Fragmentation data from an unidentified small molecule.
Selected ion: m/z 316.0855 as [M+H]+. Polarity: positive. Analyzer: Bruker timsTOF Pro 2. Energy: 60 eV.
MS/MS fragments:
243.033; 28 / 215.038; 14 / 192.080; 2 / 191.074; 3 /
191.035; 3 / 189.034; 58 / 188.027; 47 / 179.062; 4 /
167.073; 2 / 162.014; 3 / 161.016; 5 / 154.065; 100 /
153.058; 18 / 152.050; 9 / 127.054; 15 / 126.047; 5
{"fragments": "243.033 C13H8ClN2O+, 215.038 C12H8ClN2+, 188.027 C11H7ClN+, 154.065 C11H8N+, 153.058 C11H7N+", "formula": "C16H14ClN3O2", "name": "N-(1-carbamoylcyclopropyl)-5-(4-chlorophenyl)pyridine-3-carboxamide", "smiles": "NC(=O)C1(NC(=O)c2cncc(-c3ccc(Cl)cc3)c2)CC1"}
